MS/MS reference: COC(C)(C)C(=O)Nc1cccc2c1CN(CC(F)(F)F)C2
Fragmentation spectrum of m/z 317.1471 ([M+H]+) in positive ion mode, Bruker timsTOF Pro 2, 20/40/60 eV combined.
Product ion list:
- >30%: 73.0651 [C4H9O+] / 174.0917 [C11H12NO+] / 215.0792 [C10H10F3N2+] / 285.1215 [C14H16F3N2O+] / 317.1479 [C15H20F3N2O2+]
- 5-30%: 131.0710 / 146.0958 [C10H12N+] / 257.1264 [C13H16F3N2+]
